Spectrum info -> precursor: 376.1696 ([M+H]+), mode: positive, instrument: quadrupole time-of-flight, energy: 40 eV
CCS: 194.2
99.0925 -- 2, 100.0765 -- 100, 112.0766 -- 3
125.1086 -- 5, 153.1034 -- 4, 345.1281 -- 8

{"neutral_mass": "375.1617", "formula": "C19H25N3O3S", "neutral_losses": "CH5N (methylamine) to 345.1281", "groups": "amide; tertiary amine; sulfonamide; benzene ring; piperazine", "smiles": "c1cc(S(=O)(=O)N2CCN(CCCC(=O)NC)CC2)cc2ccccc12"}
